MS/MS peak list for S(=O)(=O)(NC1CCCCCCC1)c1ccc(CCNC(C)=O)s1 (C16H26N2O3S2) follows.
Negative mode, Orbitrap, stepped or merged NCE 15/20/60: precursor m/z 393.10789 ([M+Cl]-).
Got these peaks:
Large [over 30%]:
357.13051 [C16H25N2O3S2-], 190.09010 [C8H16NO2S-], 63.96190 [O2S-]
Medium [5 to 30%]:
393.10733, 112.98518, 97.01141 [C5H5S-], 64.96973 [HO2S-]
